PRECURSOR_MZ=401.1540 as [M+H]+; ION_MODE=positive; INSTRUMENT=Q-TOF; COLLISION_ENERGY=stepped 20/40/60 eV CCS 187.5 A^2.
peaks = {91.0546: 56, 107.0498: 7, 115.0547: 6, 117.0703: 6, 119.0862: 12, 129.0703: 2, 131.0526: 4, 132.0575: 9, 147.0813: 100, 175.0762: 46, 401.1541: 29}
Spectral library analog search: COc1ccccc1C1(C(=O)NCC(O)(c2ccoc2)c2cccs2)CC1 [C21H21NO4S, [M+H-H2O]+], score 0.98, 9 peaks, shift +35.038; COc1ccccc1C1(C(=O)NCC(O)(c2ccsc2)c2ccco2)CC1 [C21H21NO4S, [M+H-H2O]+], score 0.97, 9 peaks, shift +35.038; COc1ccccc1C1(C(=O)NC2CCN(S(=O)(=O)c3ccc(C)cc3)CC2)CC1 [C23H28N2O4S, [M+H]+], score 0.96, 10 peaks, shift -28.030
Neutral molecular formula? C21H24N2O4S
IHD? 11
Structure, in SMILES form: COc1ccccc1C1(C(=O)N2CCN(S(C)(=O)=O)c3ccccc3C2)CC1
Which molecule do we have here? 1-methanesulfonyl-4-[1-(2-methoxyphenyl)cyclopropanecarbonyl]-2,3,4,5-tetrahydro-1H-1,4-benzodiazepine
